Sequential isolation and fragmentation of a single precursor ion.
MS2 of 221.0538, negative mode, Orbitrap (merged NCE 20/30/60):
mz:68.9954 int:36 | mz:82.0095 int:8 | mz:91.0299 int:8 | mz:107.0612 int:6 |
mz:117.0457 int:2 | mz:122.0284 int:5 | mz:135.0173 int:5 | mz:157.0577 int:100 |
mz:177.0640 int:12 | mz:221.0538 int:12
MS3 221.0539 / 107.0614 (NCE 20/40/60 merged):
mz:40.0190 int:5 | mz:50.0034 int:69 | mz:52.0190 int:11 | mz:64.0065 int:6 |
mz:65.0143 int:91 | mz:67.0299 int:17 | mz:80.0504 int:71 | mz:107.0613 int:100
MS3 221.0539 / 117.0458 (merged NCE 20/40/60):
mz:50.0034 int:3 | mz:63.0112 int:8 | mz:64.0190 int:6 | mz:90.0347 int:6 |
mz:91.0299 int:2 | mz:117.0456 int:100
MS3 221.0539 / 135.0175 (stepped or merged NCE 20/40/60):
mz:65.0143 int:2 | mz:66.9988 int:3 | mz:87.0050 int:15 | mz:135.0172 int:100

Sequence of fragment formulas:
C8H8F3N2O2-, minus C2HF3O2 gives C6H7N2-
C8H8F3N2O2-, minus CH3F3O2 gives C7H5N2-
C8H8F3N2O2-, minus C4H6O2 gives C4H2F3N2-
What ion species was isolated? [M-H]-. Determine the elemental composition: C8H9F3N2O2. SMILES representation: CCC(C(=O)O)n1ccc(C(F)(F)F)n1.
